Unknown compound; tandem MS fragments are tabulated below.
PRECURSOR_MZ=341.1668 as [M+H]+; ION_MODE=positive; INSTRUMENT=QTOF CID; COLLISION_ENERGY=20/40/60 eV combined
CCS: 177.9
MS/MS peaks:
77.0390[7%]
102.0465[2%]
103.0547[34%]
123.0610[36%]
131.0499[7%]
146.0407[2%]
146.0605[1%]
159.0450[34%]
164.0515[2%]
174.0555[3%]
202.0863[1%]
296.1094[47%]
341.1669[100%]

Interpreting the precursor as [M+H]+ gives M = 341.1668 - 1.0073, i.e. 340.1595 Da.
Even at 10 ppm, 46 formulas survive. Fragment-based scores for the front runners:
C13H21FN8S +0.4 ppm, 73%
C11H23F2N6O2P +2.1 ppm, 77%
C20H21FN2O2 +2.4 ppm, 99%
Chosen: C20H21FN2O2. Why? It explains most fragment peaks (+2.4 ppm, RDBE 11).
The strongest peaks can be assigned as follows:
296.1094 C18H15FNO2+, loss of dimethylamine or ethylamine (C2H7N)
159.0450 C10H7O2+, loss of C10H15FN2
123.0610 C8H8F+, loss of C12H14N2O2
103.0547 C8H7+, loss of C12H15FN2O2
77.0390 C6H5+, loss of C14H17FN2O2; phenyl
Fragment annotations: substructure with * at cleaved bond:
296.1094 *Cc1c(C(=O)NCCc2ccc(F)cc2)oc2ccccc12
159.0450 *Cc1c(C(*)=O)oc2ccccc12
123.0610 *CCc1ccc(F)cc1
103.0547 *CCc1ccc(*)cc1
Annotation: CN(C)Cc1c(C(=O)NCCc2ccc(F)cc2)oc2ccccc12, C20H21FN2O2
